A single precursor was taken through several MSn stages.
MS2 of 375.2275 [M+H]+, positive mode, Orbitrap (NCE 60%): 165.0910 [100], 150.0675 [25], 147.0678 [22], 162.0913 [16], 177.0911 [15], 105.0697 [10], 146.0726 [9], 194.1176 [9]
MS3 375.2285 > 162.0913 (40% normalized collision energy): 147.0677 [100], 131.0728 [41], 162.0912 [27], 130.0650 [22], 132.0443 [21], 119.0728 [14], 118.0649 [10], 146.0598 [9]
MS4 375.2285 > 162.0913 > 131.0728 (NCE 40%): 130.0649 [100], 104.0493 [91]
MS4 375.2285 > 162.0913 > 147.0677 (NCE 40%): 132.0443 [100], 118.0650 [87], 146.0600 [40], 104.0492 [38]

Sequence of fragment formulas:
C21H31N2O4+ -(C11H19NO3)-> C10H12NO+ -(CH3O)-> C9H9N+
C21H31N2O4+ -(C11H19NO3)-> C10H12NO+ -(CH3)-> C9H9NO+
1. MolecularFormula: C21H30N2O4
2. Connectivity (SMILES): C(CN)c1cc(OC)c(OC)cc1Cc1cc(OC)c(OC)cc1CCN
